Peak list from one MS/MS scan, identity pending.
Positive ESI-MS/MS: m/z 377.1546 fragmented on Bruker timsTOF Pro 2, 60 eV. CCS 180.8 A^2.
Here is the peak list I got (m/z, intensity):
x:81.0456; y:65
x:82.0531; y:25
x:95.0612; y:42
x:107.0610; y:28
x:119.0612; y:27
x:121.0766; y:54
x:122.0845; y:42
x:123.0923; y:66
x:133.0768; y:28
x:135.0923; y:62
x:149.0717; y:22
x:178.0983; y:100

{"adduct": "[M+H]+", "neutral_mass": "376.1466", "formula": "C19H22ClFN4O", "rdbe": "10", "groups": "urea, benzene ring, piperidine, imidazole, aryl fluoride, aryl chloride", "smiles": "O=C(NCC1(c2ccc(F)cc2Cl)CC1)N1CCCC(c2ncc[nH]2)C1", "name": "N-{[1-(2-chloro-4-fluorophenyl)cyclopropyl]methyl}-3-(1H-imidazol-2-yl)piperidine-1-carboxamide"}
